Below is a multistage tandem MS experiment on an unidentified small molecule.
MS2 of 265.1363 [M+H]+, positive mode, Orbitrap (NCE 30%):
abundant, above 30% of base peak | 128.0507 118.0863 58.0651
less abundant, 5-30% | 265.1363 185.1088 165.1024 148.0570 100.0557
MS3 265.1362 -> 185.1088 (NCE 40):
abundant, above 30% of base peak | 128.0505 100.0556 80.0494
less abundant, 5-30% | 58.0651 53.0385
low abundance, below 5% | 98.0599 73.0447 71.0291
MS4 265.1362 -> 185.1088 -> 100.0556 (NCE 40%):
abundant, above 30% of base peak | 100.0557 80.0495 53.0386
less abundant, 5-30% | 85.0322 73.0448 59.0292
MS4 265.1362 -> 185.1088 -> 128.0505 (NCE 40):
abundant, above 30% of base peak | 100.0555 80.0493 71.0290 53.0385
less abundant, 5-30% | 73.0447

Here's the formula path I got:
C11H19F2N2O3+ -(C2H5FO2)-> C9H14FN2O+ -(C4H7NO)-> C5H7FN+
C11H19F2N2O3+ -(C2H5FO2)-> C9H14FN2O+ -(C3H7N)-> C6H7FNO+
Question: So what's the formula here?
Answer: C11H18F2N2O3
Question: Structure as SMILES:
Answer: CCC(NC(=O)C1CCNCC1(F)F)C(=O)OC
